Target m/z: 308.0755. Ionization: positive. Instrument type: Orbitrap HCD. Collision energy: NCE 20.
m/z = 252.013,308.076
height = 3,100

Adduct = [M+H]+
Formula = C14H18BrN3
Smiles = CCCCN(CC)c1ncnc2ccc(Br)cc12
